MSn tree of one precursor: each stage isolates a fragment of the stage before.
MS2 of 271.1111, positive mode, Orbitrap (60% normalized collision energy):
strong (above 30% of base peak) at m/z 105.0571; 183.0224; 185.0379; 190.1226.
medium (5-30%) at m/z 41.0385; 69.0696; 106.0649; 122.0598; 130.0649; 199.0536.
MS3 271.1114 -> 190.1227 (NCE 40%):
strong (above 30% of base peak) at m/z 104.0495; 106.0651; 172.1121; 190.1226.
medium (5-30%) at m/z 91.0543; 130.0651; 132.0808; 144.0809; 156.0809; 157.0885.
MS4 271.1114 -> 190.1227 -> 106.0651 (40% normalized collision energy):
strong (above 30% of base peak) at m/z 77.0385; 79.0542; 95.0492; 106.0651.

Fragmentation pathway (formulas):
C12H19N2O3S+ -(H3NO2S)-> C12H16NO+ -(C5H8O)-> C7H8N+
1. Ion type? [M+H]+
2. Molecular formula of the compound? C12H18N2O3S
3. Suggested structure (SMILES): NS(=O)(=O)c1ccc(N2CCC(CO)CC2)cc1
4. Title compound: 4-[4-(hydroxymethyl)piperidin-1-yl]benzenesulfonamide
